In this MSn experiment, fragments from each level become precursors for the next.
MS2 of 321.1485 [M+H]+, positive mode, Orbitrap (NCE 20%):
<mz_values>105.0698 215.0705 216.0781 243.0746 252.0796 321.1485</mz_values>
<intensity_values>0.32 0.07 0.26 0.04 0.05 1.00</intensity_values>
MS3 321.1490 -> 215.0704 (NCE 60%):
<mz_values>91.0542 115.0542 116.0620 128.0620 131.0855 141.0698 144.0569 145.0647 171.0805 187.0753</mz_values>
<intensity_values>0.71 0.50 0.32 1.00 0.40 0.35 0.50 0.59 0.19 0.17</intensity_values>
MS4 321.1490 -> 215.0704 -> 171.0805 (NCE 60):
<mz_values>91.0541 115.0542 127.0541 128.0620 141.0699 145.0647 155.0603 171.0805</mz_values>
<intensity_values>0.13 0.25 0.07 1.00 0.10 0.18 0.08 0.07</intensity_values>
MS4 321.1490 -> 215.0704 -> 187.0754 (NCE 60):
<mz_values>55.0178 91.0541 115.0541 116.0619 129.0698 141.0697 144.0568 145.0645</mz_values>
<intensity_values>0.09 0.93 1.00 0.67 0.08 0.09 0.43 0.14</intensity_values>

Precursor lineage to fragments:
C21H21O3+ -(C8H10)-> C13H11O3+ -(CO2)-> C12H11O+
C21H21O3+ -(C8H10)-> C13H11O3+ -(CO)-> C12H11O2+
FORMULA: C21H20O3
SMILES: C(Oc1cc(C)cc2oc(=O)c3c(c12)CCC3)c1cccc(C)c1
